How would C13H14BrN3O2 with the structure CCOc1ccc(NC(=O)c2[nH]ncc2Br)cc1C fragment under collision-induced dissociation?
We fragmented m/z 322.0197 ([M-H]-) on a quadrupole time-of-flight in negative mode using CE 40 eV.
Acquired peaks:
[65.014 12] C3HN2-
[78.919 100] Br-
[116.921 10]
[117.930 50]
[143.932 3] C3HBrN2-
[144.941 85] C3H2BrN2-
[169.040 2]
[170.049 76]
[171.928 26] C4HBrN2O-
[199.039 20]
[214.062 4] C11H8N3O2-
[292.982 13] C11H8BrN3O2-
Collision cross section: 171.6
